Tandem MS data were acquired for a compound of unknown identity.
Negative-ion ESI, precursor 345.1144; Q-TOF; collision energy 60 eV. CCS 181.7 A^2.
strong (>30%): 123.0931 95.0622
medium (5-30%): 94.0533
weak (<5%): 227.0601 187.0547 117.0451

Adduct [M-H]- -> M = 345.1144 + 1.0073 = 346.1217 Da
87 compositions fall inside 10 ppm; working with C15H18N6O2S (+1.4 ppm; RDBE 10).
Working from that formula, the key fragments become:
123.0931 C7H11N2-, loss of C8H6N4O2S
95.0622 C5H7N2-, loss of C10H10N4O2S
94.0533 C5H6N2-, loss of C10H11N4O2S
Likely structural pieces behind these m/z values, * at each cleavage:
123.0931 *c1c(C)nn(CC)c1C
95.0622 *c1c(C)nn(*)c1C
94.0533 *c1c(C)nn(*)c1C
Verdict: 1-ethyl-3,5-dimethyl-N-(1-phenyl-1H-1,2,4-triazol-3-yl)-1H-pyrazole-4-sulfonamide, formula C15H18N6O2S, SMILES CCn1nc(C)c(S(=O)(=O)Nc2ncn(-c3ccccc3)n2)c1C.
